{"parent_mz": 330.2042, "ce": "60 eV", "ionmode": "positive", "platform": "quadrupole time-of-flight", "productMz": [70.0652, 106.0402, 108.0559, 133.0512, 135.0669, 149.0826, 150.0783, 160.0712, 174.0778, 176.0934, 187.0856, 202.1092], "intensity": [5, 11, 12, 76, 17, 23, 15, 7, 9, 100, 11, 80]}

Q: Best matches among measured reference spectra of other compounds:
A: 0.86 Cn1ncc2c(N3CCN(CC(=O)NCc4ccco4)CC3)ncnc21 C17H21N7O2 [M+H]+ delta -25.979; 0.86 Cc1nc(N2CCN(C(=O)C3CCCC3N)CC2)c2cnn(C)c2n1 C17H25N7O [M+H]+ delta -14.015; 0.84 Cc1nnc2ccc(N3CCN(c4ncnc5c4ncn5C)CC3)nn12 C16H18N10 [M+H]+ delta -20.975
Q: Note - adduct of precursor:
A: [M+H]+
Q: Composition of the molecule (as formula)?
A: C16H23N7O
Q: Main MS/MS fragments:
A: 202.1092 C10H12N5+; 176.0934 C8H10N5+; 174.0778 C8H8N5+; 150.0783 C6H8N5+; 135.0669 C6H7N4+; 133.0512 C6H5N4+; 70.0652 C4H8N+
Q: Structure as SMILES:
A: CC(C(=O)NC1CC1)N1CCN(c2ncnc3c2ncn3C)CC1
